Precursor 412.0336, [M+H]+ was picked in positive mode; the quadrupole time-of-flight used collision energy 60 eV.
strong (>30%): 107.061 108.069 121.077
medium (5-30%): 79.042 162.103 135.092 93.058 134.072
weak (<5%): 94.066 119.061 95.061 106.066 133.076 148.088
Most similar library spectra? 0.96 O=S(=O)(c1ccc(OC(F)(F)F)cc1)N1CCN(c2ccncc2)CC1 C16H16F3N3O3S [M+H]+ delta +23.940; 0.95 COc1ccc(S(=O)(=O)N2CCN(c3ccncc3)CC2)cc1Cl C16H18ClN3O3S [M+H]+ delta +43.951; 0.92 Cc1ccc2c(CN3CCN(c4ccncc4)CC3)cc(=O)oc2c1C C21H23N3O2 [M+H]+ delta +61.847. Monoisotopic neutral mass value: 411.0252. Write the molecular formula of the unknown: C16H18BrN3O3S. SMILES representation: COc1ccc(S(=O)(=O)N2CCN(c3ccncc3)CC2)cc1Br.
